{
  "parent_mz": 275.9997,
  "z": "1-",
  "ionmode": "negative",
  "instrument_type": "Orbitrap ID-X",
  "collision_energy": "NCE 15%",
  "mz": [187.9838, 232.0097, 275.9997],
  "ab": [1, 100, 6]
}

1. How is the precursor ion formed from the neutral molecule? [M-H]-
2. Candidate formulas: C7H8ClF4N3S (+2.2 ppm), C9H11NO5S2 (-3.2 ppm), C5H7F4N5S2 (-3.3 ppm), C13H9ClNO2P (+3.7 ppm); 21 CHNOPSFCl formulas within 5 ppm
3. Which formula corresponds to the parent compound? C9H11NO5S2
4. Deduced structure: O=C(O)c1cc(S(=O)(=O)N2CCOCC2)cs1
